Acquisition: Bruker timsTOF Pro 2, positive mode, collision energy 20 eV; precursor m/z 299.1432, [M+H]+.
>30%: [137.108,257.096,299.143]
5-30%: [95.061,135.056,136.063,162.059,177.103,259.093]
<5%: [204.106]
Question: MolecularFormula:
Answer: C14H22N2O3S
Question: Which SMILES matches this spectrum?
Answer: CC(C)CS(=O)(=O)CC(=O)n1ccccc1=NC(C)C
